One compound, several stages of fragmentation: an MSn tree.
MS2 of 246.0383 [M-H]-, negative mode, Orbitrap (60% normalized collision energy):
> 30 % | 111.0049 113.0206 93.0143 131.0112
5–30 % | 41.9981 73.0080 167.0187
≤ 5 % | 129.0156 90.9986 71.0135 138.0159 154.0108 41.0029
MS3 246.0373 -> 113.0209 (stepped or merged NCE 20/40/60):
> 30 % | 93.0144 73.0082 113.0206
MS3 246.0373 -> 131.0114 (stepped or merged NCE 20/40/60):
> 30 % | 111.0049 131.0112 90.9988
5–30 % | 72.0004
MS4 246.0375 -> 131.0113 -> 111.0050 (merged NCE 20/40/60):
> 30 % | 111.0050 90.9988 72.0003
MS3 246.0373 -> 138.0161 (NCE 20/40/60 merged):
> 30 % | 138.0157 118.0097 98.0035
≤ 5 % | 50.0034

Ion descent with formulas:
C10H7F3NO3- -(C4H4FNO3)-> C6H3F2-
C10H7F3NO3- -(C4H5NO3)-> C6H2F3- -(FH)-> C6HF2-
C10H7F3NO3- -(C3H5FO3)-> C7H2F2N-
What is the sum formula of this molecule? C10H8F3NO3. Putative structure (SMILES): CC(NC(=O)c1ccc(F)c(F)c1F)C(=O)O.
